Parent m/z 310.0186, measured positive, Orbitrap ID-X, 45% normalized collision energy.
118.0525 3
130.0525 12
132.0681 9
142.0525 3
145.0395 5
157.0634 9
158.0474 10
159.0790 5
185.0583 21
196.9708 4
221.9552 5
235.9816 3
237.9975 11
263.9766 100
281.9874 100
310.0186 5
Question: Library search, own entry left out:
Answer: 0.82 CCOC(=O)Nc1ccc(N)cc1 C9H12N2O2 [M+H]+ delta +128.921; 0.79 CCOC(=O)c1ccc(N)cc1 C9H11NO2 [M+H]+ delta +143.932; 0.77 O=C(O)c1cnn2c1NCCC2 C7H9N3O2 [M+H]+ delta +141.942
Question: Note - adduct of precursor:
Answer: [M+H]+
Question: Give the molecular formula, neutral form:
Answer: C12H12BrN3O2
Question: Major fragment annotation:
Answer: 281.9874 C10H9BrN3O2+, 263.9766 C10H7BrN3O+, 237.9975 C9H9BrN3+, 185.0583 C10H7N3O+, 157.0634 C9H7N3+
Question: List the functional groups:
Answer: ester; benzene ring; pyrazole; aryl bromide
Question: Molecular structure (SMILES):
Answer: CCOC(=O)c1cnn(-c2cccc(Br)c2)c1N
